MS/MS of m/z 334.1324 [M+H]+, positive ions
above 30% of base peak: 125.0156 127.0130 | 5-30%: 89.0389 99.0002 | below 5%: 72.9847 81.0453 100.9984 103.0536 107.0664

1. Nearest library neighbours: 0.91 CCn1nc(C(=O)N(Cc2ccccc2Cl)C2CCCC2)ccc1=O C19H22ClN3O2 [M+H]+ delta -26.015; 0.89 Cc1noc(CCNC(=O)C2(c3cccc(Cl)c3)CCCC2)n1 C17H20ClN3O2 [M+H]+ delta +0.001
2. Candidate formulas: C14H23NO6S (+1.5 ppm), C17H20ClN3O2 (+2.2 ppm), C12H21Cl2N7 (+4.7 ppm), C18H15N5O2 (+7.7 ppm), C15H19ClF3N3 (+9.5 ppm); 59 CHNOPSFCl formulas within 10 ppm
3. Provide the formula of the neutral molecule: C17H20ClN3O2
4. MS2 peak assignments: 125.0156 C7H6Cl+, 103.0536 C8H7+, 89.0389 C7H5+, 81.0453 C4H5N2+
5. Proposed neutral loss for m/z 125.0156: C10H15N3O2
6. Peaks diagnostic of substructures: 125.0156 = chlorobenzyl
7. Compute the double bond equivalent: 9
8. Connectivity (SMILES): CN(Cc1ccccc1Cl)C(=O)C1CCCOC1c1cn[nH]c1
9. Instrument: Bruker timsTOF Pro 2
10. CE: 60 eV
11. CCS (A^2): 174.5
